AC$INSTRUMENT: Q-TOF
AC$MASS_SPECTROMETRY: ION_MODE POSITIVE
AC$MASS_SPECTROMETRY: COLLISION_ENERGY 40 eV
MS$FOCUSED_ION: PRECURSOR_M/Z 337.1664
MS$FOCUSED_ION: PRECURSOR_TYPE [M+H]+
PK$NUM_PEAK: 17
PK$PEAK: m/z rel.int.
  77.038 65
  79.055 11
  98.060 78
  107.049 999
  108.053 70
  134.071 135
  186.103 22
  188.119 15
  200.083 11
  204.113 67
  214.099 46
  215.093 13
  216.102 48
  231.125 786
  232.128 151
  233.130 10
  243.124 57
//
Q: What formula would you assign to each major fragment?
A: 243.124 C13H15N4O+, 231.125 C12H15N4O+, 214.099 C12H12N3O+, 107.049 C7H7O+, 77.038 C6H5+
Q: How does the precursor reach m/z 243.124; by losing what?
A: C6H6O
Q: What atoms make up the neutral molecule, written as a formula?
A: C19H20N4O2
Q: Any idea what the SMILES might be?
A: CCc1cc(=O)[nH]c(-c2ccc(N(C)Cc3ccc(O)cc3)nc2)n1
